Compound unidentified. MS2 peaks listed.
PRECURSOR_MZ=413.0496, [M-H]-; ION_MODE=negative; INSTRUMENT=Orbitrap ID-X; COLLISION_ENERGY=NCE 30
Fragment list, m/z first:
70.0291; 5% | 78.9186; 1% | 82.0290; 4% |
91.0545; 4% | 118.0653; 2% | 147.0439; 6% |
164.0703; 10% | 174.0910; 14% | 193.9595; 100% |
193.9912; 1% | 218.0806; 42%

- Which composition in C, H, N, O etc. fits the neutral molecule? C20H19BrN2O3
- Structure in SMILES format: O=C(CCn1ccc2cc(Br)ccc21)NC(Cc1ccccc1)C(=O)O
